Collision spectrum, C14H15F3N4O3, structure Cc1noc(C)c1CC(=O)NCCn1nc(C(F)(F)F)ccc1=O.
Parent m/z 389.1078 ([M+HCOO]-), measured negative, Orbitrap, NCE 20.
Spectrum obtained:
Intense [30-100%]: 163.0116, 44.9977 | Moderate [5-30%]: 343.1014 | Faint [0-5%]: 345.1171, 153.0661
